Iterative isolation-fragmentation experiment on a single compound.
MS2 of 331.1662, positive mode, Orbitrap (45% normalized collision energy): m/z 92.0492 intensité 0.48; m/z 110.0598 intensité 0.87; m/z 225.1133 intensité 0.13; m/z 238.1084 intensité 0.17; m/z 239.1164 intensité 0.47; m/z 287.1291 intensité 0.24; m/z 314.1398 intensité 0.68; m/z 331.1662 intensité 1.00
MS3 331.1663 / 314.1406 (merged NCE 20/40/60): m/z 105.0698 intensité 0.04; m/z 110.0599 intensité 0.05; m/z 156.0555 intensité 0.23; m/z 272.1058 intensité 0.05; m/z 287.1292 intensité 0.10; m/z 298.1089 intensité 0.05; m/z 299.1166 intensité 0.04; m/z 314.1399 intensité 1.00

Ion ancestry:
C19H19N6+, minus H3N gives C19H16N5+
ADDUCT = [M+H]+
FORMULA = C19H18N6
SMILES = Cc1ccc(-n2ncc3c(NCc4ccccn4)ncnc32)cc1C
